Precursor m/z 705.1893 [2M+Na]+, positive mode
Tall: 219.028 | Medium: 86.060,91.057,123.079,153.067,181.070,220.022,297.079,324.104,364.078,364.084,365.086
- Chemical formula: C18H16FN3OS
- What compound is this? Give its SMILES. Cc1nccc(CNC(=O)c2cc(-c3ccc(F)cc3)c(C)s2)n1
- Instrument: Bruker timsTOF Pro 2
- Energy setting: 60 eV
- CCS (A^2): 264.5
